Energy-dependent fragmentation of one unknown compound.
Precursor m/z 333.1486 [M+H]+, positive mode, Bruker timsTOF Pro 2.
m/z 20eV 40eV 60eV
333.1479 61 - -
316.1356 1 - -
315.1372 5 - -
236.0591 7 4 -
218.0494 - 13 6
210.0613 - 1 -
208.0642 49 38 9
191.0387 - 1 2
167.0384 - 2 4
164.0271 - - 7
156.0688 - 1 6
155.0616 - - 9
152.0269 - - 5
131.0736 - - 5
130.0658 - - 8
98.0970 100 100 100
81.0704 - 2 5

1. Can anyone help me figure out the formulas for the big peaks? 218.0494 C11H9ClN3+; 208.0642 C10H11ClN3+; 98.0970 C6H12N+
2. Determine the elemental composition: C17H21ClN4O
3. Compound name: N-[1-(3-chlorophenyl)-5-methyl-1H-pyrazol-3-yl]azepane-2-carboxamide
4. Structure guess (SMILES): Cc1cc(NC(=O)C2CCCCCN2)nn1-c1cccc(Cl)c1
